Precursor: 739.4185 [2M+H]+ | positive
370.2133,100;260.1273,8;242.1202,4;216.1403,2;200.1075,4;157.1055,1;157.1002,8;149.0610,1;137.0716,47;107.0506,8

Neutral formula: C21H27N3O3. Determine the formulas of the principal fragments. 370.2133 C21H28N3O3+; 157.1002 C12H13+; 137.0716 C7H9N2O+. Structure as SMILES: Cc1nn(C)c(C)c1C(=O)N1CCC(C(CC(=O)O)c2ccccc2)CC1. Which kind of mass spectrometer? Bruker timsTOF Pro 2. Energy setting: 60 eV. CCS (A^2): 284.0.
